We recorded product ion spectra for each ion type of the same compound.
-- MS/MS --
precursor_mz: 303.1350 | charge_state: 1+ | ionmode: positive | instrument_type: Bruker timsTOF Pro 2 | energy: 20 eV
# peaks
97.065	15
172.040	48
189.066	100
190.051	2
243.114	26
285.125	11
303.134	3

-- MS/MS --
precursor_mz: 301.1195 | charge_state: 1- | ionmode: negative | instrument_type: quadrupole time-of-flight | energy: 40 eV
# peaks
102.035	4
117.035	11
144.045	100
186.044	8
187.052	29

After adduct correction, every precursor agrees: 302.1277 from 303.1350 as [M+H]+; 302.1268 from 301.1195 as [M-H]-.
Formula: C16H18N2O4
Fragments: from the [M+H]+ precursor, 285.125 C16H17N2O3+, 243.114 C14H15N2O2+, 189.066 C10H9N2O2+, 172.040 C10H6NO2+, 97.065 C6H9O+
Smiles: C(=O)(NC(C)(CC)CC(=O)O)c1coc(-c2ccccc2)n1
